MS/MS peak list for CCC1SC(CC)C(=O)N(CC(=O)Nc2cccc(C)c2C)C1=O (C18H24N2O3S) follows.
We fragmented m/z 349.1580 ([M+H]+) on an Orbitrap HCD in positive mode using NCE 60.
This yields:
- 58.065 10% (C3H8N+)
- 58.995 6% (C2H3S+)
- 70.065 47% (C4H8N+)
- 71.073 11% (C4H9N+)
- 73.010 8% (C3H5S+)
- 81.069 11%
- 87.026 16% (C4H7S+)
- 93.069 7% (C7H9+)
- 99.026 8% (C5H7S+)
- 102.037 5% (C4H8NS+)
- 110.096 13% (C7H12N+)
- 115.057 16% (C6H11S+)
- 122.096 8% (C8H12N+)
- 127.057 36% (C7H11S+)
- 144.084 100% (C7H14NS+)
- 172.079 5% (C8H14NOS+)
